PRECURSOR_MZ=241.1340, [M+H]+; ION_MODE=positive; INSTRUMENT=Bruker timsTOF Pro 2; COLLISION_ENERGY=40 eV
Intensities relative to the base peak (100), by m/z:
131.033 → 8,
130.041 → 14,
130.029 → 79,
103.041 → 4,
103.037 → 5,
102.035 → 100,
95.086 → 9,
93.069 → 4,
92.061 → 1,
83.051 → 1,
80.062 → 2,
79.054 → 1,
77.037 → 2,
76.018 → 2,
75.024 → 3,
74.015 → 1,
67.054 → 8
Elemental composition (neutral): C15H16N2O
Propose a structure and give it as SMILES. N#Cc1cccc(C(=O)NC(C2CC2)C2CC2)c1
